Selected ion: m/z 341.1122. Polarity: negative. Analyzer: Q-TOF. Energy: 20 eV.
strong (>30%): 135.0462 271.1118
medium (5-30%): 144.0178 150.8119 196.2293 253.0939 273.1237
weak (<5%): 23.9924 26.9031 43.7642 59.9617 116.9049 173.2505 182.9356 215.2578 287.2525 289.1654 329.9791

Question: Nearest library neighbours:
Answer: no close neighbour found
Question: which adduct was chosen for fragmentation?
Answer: [M-H]-
Question: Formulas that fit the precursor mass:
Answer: C11H23FN4O3S2 (-0.2 ppm), C16H17F3N2O3 (+1.0 ppm), C13H21ClF6O (+2.8 ppm), C16H20ClF5 (+6.2 ppm); 76 CHNOPSFCl formulas within 10 ppm
Question: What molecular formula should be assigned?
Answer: C16H17F3N2O3
Question: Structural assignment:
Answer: Cc1ccc(-c2cnc(CCC(=O)NCC(O)C(F)(F)F)o2)cc1
